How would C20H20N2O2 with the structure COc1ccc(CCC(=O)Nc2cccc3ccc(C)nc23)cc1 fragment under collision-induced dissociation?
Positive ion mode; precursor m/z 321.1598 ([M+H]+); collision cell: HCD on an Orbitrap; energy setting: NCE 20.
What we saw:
STRONG, over 30%: 321.1595 [C20H21N2O2+], 159.0915 [C10H11N2+], 303.1490 [C20H19N2O+]
MEDIUM, 5 to 30%: 121.0648 [C8H9O+]
